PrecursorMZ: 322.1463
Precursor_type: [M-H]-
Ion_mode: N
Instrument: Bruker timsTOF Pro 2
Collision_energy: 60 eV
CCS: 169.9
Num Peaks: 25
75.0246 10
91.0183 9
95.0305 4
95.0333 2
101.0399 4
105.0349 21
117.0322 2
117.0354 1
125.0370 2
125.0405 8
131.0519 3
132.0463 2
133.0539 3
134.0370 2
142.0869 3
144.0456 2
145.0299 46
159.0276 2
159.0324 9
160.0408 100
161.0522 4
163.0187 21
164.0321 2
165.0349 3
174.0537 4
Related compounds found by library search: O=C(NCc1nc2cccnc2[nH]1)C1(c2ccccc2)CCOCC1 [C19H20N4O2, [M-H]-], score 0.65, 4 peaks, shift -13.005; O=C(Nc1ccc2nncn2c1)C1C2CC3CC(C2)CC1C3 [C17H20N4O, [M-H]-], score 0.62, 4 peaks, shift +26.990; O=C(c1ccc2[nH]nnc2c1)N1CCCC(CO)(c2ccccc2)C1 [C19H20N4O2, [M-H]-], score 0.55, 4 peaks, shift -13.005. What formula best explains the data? C17H22FNO4. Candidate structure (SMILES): COc1cccc(CCC(=O)N2CCC(CC(=O)O)CC2)c1F.
